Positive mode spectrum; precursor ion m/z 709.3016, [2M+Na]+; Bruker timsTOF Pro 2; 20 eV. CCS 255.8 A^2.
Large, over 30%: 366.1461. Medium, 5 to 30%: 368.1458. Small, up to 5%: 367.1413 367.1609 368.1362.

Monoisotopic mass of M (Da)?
343.1566
Formula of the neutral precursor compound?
C15H25N3O4S
